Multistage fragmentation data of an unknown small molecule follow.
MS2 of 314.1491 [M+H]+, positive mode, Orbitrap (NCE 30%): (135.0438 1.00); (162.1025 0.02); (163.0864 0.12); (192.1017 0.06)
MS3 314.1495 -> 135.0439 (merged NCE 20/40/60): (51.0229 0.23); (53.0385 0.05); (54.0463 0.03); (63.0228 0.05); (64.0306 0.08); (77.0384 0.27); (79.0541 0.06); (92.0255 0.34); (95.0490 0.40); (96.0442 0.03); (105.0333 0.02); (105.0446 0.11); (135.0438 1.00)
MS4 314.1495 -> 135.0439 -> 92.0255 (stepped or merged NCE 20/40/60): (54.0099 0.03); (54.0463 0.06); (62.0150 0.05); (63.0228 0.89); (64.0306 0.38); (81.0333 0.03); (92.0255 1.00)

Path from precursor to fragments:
C17H20N3O3+ -(C9H13N3O)-> C8H7O2+ -(C2H3O)-> C6H4O+
{"formula": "C17H19N3O3", "smiles": "COc1ccccc1C(=O)NCCCNC(=O)c1ccccn1"}
